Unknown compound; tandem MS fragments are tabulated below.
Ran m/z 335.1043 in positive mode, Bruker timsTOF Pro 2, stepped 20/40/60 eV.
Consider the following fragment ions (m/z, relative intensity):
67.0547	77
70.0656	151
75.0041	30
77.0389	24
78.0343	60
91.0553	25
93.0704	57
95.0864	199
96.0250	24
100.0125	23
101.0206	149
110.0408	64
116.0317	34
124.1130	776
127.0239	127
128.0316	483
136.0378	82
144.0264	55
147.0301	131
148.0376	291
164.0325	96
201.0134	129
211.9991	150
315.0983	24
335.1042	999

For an [M+H]+ ion, the uncharged species has mass 335.1043 - 1.0073 = 334.0970 Da.
formula_candidates=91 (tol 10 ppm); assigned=C14H17F3N2O2S; error=+2.2 ppm; rdbe=6
Fragment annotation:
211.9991 C6H5F3NO2S+, loss of C8H13N
201.0134 C7H6FN2O2S+, loss of C7H12F2
148.0376 C6H5F3N+, loss of C8H13NO2S
124.1130 C8H14N+, loss of C6H4F3NO2S
95.0864 C7H11+, loss of C7H7F3N2O2S
70.0656 C4H8N+, loss of C10H10F3NO2S
67.0547 C5H7+, loss of C9H11F3N2O2S
Pieces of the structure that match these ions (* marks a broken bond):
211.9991 *S(=O)(=O)c1cccnc1C(F)(F)F
148.0376 *c1cccnc1C(F)(F)F
124.1130 *N(C)CC1CC=CCC1
95.0864 *CC1CC=CCC1
The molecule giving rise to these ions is CN(CC1CC=CCC1)S(=O)(=O)c1cccnc1C(F)(F)F (C14H17F3N2O2S).
